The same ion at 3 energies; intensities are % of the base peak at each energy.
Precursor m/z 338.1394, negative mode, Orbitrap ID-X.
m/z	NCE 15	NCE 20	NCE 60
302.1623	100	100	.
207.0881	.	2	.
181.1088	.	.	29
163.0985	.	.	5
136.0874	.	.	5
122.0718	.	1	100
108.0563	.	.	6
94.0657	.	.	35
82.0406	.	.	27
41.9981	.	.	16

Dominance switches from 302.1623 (C15H20N5O2-) to 122.0718 (C6H8N3-) across the collision energy range.
Adduct: [M+Cl]-
Fragments: 302.1623 C15H20N5O2-; 181.1088 C8H13N4O-; 122.0718 C6H8N3-; 94.0657 C6H8N-; 82.0406 C3H4N3-; 41.9981 CNO-
Formula: C15H21N5O2
Name: 3,5-dimethyl-N-{[(2R,5S)-5-(3-methyl-1H-1,2,4-triazol-5-yl)oxolan-2-yl]methyl}-1H-pyrrole-2-carboxamide
Smiles: C1(c2n[nH]c(C)n2)CCC(CNC(=O)c2[nH]c(C)cc2C)O1
